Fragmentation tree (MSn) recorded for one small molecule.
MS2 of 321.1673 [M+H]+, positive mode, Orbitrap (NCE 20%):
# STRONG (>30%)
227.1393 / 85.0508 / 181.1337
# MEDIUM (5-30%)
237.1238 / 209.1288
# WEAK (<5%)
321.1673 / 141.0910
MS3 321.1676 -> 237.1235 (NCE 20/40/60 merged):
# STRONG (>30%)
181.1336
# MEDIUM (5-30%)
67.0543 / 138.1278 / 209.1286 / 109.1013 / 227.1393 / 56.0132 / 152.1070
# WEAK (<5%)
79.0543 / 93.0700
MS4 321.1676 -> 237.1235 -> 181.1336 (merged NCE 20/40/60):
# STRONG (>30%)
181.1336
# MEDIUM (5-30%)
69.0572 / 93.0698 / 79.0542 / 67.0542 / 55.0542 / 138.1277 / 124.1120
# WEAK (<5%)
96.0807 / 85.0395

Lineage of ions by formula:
C14H21N6O3+ -(C2H4N4)-> C12H17N2O3+ -(C2O2)-> C10H17N2O+
{"formula": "C14H20N6O3", "smiles": "CCC1CCC2(CC1)NC(=O)N(CC(=O)Nc1ncn[nH]1)C2=O"}
